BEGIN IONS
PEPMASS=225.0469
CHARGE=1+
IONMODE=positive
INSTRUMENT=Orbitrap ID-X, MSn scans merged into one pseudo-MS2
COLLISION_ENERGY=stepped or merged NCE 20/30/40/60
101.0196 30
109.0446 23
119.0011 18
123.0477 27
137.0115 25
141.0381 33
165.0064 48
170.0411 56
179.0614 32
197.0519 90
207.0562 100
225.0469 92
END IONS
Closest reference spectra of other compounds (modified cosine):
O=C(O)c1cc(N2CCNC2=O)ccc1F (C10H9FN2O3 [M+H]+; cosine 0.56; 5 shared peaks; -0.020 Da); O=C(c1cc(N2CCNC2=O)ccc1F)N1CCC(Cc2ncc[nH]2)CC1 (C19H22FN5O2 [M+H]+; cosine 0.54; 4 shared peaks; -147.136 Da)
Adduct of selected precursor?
[M+H-H2O]+
Which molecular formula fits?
C10H8F2N2O3
Fragment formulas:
197.0519 C9H7F2N2O+; 170.0411 C8H6F2NO+; 141.0381 C7H5F2N+; 123.0477 C7H6FN+; 109.0446 C7H6F+
Structure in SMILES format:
c1(C(=O)O)cc(N2CCNC2=O)c(F)cc1F
What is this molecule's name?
2,4-difluoro-5-(2-oxoimidazolidin-1-yl)benzoic acid
